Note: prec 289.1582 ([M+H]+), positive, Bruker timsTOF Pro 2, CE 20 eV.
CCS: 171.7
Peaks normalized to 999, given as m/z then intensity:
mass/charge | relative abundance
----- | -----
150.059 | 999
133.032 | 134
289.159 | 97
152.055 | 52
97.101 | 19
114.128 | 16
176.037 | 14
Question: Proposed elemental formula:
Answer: C13H24N2O3S
Question: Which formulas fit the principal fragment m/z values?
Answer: 150.059 C5H12NO2S+, 133.032 C5H9O2S+
Question: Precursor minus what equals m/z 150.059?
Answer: C8H13NO
Question: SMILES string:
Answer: CC1(CNC(=O)NCC2CCS(=O)(=O)C2)CCCC1
